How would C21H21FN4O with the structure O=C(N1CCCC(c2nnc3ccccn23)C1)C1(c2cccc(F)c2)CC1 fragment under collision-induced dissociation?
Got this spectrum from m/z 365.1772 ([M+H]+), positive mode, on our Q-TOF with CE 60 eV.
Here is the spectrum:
MZ = np.array([83.0291,89.0388,93.0451,109.0452,115.0545,133.0458,135.0609,146.0720,174.1033])
height = np.array([2,2,3,42,100,60,94,5,7])
ion = ["","C7H5+","","C7H6F+","C9H7+","C9H6F+","C9H8F+","",""]
Ion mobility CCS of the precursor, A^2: 176.0
